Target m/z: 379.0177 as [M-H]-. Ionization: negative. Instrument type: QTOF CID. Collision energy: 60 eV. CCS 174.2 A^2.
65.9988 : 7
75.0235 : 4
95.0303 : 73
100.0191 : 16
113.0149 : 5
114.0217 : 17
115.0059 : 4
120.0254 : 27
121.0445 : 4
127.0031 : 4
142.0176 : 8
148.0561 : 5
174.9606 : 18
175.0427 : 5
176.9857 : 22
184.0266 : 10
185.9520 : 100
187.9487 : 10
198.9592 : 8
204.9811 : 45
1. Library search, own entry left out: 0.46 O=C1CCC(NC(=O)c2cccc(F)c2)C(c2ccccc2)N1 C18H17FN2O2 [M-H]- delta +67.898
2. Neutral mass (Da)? 380.0243
3. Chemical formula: C16H11Cl2FN4O2
4. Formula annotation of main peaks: 185.9520 C7H2Cl2NO-, 95.0303 C6H4F-, 75.0235 C6H3-
5. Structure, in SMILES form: O=C(Nc1cc(Cl)c(O)c(Cl)c1)c1cn(Cc2cccc(F)c2)nn1
6. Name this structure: N-(3,5-dichloro-4-hydroxyphenyl)-1-[(3-fluorophenyl)methyl]-1H-1,2,3-triazole-4-carboxamide
